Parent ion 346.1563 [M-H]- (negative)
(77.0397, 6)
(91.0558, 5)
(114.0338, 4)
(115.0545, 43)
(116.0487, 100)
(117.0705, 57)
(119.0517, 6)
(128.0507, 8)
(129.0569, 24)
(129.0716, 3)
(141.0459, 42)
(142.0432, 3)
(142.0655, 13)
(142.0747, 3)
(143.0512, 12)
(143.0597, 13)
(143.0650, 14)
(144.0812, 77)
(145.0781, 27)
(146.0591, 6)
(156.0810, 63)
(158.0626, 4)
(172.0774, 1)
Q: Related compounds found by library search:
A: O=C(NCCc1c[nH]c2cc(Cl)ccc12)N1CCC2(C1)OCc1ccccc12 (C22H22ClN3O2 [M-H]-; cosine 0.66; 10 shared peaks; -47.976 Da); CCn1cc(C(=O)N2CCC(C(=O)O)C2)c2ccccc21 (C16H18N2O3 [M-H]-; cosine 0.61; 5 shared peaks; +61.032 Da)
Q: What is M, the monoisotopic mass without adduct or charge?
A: 347.1634
Q: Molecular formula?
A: C21H21N3O2
Q: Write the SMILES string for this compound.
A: O=C(NCc1cccc2cc[nH]c12)N1CCC2(C1)OCc1ccccc12
Q: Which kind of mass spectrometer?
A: Bruker timsTOF Pro 2
Q: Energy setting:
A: 60 eV
Q: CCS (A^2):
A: 181.8
